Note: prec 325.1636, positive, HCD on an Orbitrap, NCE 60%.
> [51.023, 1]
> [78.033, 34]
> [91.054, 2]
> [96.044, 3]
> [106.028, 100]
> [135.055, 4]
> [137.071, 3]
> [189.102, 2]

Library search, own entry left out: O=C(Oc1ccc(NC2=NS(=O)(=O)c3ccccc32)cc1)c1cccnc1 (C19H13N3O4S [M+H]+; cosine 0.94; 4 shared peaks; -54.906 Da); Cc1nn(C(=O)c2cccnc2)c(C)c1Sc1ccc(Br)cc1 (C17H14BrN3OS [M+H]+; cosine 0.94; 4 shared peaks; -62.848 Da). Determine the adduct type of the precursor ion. [M+Na]+. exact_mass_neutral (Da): 302.1743. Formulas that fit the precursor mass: C16H22N4O2 (+0.3 ppm), C9H22N10S (-1.9 ppm), C11H25F3N4S (-2.7 ppm), C15H26O6 (+4.8 ppm); 10 CHNOPSFCl formulas within 5 ppm. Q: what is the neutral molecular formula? C16H22N4O2. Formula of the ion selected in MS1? C16H22N4NaO2+. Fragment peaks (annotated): 137.071 C7H9N2O+, 135.055 C7H7N2O+, 106.028 C6H4NO+, 78.033 C5H4N+.
